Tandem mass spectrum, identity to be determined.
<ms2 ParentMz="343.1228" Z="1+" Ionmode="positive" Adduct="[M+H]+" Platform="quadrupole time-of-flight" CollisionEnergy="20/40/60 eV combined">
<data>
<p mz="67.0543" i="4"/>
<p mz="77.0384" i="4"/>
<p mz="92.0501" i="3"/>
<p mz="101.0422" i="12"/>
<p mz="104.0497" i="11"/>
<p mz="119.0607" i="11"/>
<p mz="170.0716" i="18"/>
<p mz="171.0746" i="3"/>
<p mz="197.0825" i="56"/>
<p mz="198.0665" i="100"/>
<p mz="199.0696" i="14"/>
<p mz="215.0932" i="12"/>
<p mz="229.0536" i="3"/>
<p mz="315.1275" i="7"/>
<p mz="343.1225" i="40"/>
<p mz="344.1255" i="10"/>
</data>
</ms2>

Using [M+H]+, the arithmetic 343.1228 - 1.0073 gives 342.1155 Da for M.
Considering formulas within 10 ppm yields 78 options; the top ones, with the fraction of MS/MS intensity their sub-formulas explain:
C17H18N4O2S +1.4 ppm, 90%
C12H13F3N8O -2.7 ppm, 86%
C9H22N6O4S2 +3.3 ppm, 85%
C14H16F6N2O -3.4 ppm, 84%
A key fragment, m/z 101.0422, matches C5H9S+ derived from C17H18N4O2S and has no counterpart in C12H13F3N8O.
Fragment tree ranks C17H18N4O2S first (+1.4 ppm, RDBE 11).
Diagnostic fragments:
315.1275 C16H19N4OS+, loss of carbon monoxide (CO)
197.0825 C11H9N4+, loss of C6H10O2S
101.0422 C5H9S+, loss of C12H10N4O2
77.0384 C6H5+, loss of C11H14N4O2S; phenyl
67.0543 C5H7+, loss of C12H12N4O2S
Substructure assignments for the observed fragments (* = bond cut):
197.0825 *c1ccc2nnc(-c3ccccc3)n2n1
101.0422 *SC(*)CCCC
77.0384 *c1ccccc1
67.0543 *C(*)CCCC
Verdict: CCCCC(Sc1ccc2nnc(-c3ccccc3)n2n1)C(=O)O (formula C17H18N4O2S).
